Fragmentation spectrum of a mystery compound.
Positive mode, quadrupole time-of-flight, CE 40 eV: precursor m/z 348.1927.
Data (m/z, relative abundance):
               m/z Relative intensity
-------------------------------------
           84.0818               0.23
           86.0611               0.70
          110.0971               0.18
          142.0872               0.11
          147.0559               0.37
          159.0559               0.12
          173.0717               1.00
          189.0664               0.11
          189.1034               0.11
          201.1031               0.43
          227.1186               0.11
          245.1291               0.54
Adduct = [M+H]+
Neutral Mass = 347.1845
Precursor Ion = C18H26N3O4+
Fragments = 245.1291 C14H17N2O2+, 201.1031 C12H13N2O+, 173.0717 C10H9N2O+, 147.0559 C8H7N2O+, 86.0611 C4H8NO+
Formula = C18H25N3O4
Rdbe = 8
Groups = amide, aniline nitrogen, benzene ring, morpholine
Smiles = CN(C)C(=O)COCC1CN(c2nc3ccccc3o2)CC(C)(C)O1
